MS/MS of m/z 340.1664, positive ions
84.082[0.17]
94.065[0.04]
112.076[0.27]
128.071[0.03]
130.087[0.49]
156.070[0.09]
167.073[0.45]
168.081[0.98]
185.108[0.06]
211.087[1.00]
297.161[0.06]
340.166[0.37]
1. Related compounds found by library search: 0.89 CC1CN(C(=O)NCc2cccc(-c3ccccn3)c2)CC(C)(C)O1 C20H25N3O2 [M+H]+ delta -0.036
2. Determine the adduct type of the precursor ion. [M+H]+
3. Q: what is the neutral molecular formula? C19H21N3O3
4. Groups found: carboxylic acid, urea, benzene ring, pyridine, piperidine
5. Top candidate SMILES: O=C(O)C1CCN(C(=O)NCc2cccc(-c3ccccn3)c2)CC1
6. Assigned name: 1-({[3-(pyridin-2-yl)phenyl]methyl}carbamoyl)piperidine-4-carboxylic acid
7. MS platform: Bruker timsTOF Pro 2
8. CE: stepped 20/40/60 eV
9. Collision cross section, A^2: 174.7
